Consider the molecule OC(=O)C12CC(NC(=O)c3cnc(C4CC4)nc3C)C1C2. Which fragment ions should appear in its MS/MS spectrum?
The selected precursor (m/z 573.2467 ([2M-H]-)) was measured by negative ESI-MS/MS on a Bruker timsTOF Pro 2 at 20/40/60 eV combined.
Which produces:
133.0773 = 11
176.0831 = 9
242.1302 = 10
286.1204 = 100
Collision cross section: 243.9
